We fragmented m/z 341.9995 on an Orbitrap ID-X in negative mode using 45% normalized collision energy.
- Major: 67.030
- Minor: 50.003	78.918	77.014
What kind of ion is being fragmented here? [M-H]-. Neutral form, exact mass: 343.0069. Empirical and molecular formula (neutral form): C14H10BrN5O. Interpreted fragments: 67.030 C3H3N2-; 50.003 C3N-. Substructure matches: amide, benzene ring, imidazole, aryl bromide. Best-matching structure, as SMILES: O=C(Nc1cccc(Br)c1)c1ccc(-n2ccnc2)nn1.
